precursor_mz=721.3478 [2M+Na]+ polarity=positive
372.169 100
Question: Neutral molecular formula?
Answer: C21H23N3O2
Question: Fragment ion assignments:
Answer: 372.169 C21H23N3NaO2+
Question: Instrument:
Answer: Bruker timsTOF Pro 2
Question: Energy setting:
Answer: 40 eV
Question: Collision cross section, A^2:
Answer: 267.5
